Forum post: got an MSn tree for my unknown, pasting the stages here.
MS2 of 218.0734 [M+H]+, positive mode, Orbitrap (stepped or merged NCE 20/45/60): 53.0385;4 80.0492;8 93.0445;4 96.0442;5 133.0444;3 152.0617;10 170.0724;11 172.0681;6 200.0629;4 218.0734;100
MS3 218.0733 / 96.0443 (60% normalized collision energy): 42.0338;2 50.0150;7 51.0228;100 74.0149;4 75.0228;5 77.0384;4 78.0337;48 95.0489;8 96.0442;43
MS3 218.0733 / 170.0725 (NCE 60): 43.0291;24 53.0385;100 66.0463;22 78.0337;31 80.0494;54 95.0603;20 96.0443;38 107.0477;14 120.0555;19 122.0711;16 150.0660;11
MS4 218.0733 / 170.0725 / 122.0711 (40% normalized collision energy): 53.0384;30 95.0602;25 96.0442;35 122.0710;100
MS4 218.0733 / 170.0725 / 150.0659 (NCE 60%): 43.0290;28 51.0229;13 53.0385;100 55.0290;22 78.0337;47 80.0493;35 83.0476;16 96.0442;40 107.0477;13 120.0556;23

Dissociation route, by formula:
C8H10F2N3O2+, minus CHFO gives C7H9FN3O+, minus CHFO gives C6H8N3+
C8H10F2N3O2+, minus CHFO gives C7H9FN3O+, minus FH gives C7H8N3O+
{"formula": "C8H9F2N3O2", "smiles": "O=C(O)C1CCc2nnc(C(F)F)n2C1"}
